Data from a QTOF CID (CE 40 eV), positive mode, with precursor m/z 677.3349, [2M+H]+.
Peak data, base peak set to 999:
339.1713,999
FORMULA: C20H22N2O3
FRAGMENTS: 339.1713 C20H23N2O3+
GROUPS: amide, benzene ring, pyridine
SMILES: O=C(Cc1ccc2c(c1)OCO2)N1CCCCCC1c1ccncc1
NAME: 2-(1,3-dioxaindan-5-yl)-1-[2-(pyridin-4-yl)azepan-1-yl]ethan-1-one
